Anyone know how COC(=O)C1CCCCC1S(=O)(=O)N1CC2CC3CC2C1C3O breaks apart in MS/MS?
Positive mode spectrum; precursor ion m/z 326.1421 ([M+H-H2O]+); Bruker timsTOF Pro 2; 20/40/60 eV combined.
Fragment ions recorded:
strong (>30%): 81.070 [C6H9+] 141.092 [C8H13O2+]
medium (5-30%): 77.039 [C6H5+] 79.054 [C6H7+] 109.064 [C7H9O+] 109.067 109.101 [C8H13+] 110.065 121.087 122.096 [C8H12N+] 122.099 130.062 186.054 186.058 [C8H12NO2S+] 186.064 187.059 205.056 [C11H11NOS+] 294.116 [C15H20NO3S+]
weak (<5%): 262.179 326.145
